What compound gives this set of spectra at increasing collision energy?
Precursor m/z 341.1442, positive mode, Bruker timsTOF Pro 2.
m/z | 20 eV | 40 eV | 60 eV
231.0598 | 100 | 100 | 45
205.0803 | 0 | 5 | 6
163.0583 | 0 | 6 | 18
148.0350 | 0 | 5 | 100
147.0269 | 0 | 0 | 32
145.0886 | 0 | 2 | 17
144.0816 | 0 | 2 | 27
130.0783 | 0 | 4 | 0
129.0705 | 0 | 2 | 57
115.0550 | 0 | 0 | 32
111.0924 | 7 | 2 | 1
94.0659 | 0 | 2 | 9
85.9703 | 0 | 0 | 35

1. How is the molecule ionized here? [M+H]+
2. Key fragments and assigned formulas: 231.0598 C12H11N2OS+
3. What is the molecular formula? C18H20N4OS
4. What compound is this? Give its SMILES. Cc1ccc(-c2cnc(NC(=O)NCCn3cccc3)s2)c(C)c1
5. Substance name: 3-[5-(2,4-dimethylphenyl)-1,3-thiazol-2-yl]-1-[2-(1H-pyrrol-1-yl)ethyl]urea
